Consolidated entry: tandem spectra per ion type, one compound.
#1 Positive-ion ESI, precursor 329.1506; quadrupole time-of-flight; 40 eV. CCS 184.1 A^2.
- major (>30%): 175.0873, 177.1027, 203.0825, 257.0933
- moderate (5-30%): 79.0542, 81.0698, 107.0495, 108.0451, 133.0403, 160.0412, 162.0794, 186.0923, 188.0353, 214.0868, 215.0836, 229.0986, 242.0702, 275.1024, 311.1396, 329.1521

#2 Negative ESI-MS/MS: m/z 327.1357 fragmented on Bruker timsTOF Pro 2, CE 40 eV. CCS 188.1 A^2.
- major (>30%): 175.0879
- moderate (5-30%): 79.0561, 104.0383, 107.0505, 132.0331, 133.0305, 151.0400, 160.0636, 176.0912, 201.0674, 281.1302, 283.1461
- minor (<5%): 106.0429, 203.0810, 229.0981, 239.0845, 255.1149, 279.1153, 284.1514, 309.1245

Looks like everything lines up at 328.1433 from 329.1506 as [M+H]+, 328.1430 from 327.1357 as [M-H]- neutral.
FORMULA: C18H20N2O4
FRAGMENTS: from the [M+H]+ precursor, 311.1396 C18H19N2O3+; 257.0933 C14H13N2O3+; 203.0825 C11H11N2O2+; 177.1027 C10H13N2O+; 175.0873 C10H11N2O+
SMILES: CC(C)c1nc2cc(NC(=O)C3CC=CCC3C(=O)O)ccc2o1
